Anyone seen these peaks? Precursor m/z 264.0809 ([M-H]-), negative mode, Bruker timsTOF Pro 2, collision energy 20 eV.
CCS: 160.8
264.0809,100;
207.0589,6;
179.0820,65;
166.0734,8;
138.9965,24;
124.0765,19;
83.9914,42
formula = C12H15N3O2S
fragments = 179.0820 C9H11N2O2-; 166.0734 C8H10N2O2-; 138.9965 C5H3N2OS-; 124.0765 C7H10NO-; 83.9914 C3H2NS-
smiles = Cc1noc(C(C)C)c1C(=O)NCc1nccs1
name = 3-methyl-5-(propan-2-yl)-N-[(1,3-thiazol-2-yl)methyl]-1,2-oxazole-4-carboxamide
